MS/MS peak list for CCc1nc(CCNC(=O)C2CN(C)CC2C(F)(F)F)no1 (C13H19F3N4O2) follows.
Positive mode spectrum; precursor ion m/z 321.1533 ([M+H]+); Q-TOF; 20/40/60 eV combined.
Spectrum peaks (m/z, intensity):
TALL (over 30%) | 321.154 [C13H20F3N4O2+]	152.069 [C6H9F3N+]
MEDIUM (5 to 30%) | 303.143 [C13H18F3N4O+]	180.064 [C7H9F3NO+]	137.021 [C5H4F3O+]	112.056 [C6H7FN+]	109.026 [C4H4F3+]
SHORT (up to 5%) | 150.053 [C6H7F3N+]	142.098 [C6H12N3O+]	130.047 [C6H6F2N+]	125.071 [C6H9N2O+]	98.072 [C4H8N3+]	89.020 [C4H3F2+]	86.072 [C3H8N3+]	82.066 [C5H8N+]
